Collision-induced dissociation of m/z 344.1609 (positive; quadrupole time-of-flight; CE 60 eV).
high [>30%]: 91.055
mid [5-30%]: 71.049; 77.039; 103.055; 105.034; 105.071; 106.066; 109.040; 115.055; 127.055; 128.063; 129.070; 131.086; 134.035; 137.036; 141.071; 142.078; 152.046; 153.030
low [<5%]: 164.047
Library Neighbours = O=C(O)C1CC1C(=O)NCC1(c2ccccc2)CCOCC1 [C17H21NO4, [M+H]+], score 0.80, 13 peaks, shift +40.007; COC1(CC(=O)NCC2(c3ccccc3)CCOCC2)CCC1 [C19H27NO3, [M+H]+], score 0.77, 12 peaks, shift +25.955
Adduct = [M+H]+
Formula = C18H21N3O4
Fragments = 134.035 C6H4N3O+, 129.070 C10H9+, 128.063 C10H8+, 109.040 C5H5N2O+, 91.055 C7H7+
Smiles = Cn1ncc(C(=O)O)c1C(=O)NCC1(c2ccccc2)CCCCO1
Name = 1-methyl-5-{[(2-phenyloxan-2-yl)methyl]carbamoyl}-1H-pyrazole-4-carboxylic acid
